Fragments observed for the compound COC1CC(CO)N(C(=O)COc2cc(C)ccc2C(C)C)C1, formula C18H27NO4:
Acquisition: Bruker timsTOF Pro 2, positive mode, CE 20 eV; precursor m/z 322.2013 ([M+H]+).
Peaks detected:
322.201:100[C18H28NO4+] 280.155:76[C15H22NO4+] 304.191:24[C18H26NO3+] 114.092:23[C6H12NO+] 262.144:21[C15H20NO3+] 144.102:13[C7H14NO2+] 132.102:12[C6H14NO2+] 163.112:10[C11H15O+]
Ion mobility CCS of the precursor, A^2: 179.9
